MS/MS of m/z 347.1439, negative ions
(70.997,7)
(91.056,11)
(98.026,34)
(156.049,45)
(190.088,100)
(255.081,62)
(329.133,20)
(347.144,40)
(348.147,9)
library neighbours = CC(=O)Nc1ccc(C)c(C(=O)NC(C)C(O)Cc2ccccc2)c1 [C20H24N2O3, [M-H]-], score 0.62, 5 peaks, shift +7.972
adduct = [M-H]-
candidate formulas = C26H20O (-0.7 ppm), C18H24N2O3S (+1.2 ppm), C13H19F3N6O2 (-2.8 ppm), C12H25N6O2PS (+4.1 ppm), C10H20F4N6O3 (-6.1 ppm); 67 CHNOPSFCl formulas within 10 ppm
formula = C18H24N2O3S
rdbe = 8
groups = amide, alcohol, methoxy, benzene ring, thiazole
smiles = COC(C)c1nc(C)c(C(=O)NC(C)C(O)Cc2ccccc2)s1
instrument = Bruker timsTOF Pro 2
collision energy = 20 eV
ccs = 191.8
